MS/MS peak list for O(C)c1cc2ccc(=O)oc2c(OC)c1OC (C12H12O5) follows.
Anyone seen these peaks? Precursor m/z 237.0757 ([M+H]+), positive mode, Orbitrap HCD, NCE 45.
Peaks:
{[222.0525,22](C11H10O5+) [207.0288,79](C10H7O5+) [193.0495,53](C10H9O4+) [179.0338,19](C9H7O4+) [178.0625,22](C10H10O3+) [176.0467,100](C10H8O3+) [148.0516,49](C9H8O2+) [147.0439,31](C9H7O2+)}
